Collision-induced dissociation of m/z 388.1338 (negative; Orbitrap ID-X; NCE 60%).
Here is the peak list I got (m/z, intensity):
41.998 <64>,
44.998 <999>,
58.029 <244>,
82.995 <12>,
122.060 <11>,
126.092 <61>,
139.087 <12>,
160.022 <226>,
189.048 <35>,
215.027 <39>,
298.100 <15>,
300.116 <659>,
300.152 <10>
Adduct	[M+HCOO]-
Candidate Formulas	C18H21N3O2S (+0.4 ppm), C13H24F3N3S2 (-2.3 ppm), C15H19F2N3O4 (+3.6 ppm); 31 CHNOPSFCl formulas within 5 ppm
Formula	C18H21N3O2S
Fragments	300.116 C16H18N3OS-; 58.029 C2H4NO-; 41.998 CNO-
Diagnostic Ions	41.998 = cyanate
Rdbe	10
Smiles	s1cccc1-c1cc(CNC(=O)C2CCN(C(C)=O)CC2)ccn1
